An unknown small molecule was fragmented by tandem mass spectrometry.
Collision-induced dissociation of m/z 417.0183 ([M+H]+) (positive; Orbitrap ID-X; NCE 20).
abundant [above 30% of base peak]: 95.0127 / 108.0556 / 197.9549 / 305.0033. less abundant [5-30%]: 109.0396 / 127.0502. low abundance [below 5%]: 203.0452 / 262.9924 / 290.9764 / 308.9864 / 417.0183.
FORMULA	C17H13BrN4O4
SMILES	Cc1cc(C(=O)NN=Cc2cc(Br)ccc2OC(=O)c2ccco2)n[nH]1
